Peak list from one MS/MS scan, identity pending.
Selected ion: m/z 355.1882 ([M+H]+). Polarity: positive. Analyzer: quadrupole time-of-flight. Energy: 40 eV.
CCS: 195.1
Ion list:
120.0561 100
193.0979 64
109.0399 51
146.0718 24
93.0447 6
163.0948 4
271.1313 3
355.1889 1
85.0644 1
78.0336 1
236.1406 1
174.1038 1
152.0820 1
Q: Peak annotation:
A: 193.0979 C10H13N2O2+, 146.0718 C8H8N3+, 120.0561 C6H6N3+, 109.0399 C5H5N2O+, 93.0447 C5H5N2+
Q: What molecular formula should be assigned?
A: C18H22N6O2
Q: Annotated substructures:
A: amide; pyridine; pyrazole
Q: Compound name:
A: 5-methyl-1-(oxan-4-yl)-N-(1-{[1,2,4]triazolo[4,3-a]pyridin-3-yl}ethyl)-1H-pyrazole-4-carboxamide
Q: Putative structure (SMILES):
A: c1(C)c(C(=O)NC(C)c2nnc3ccccn23)cnn1C1CCOCC1
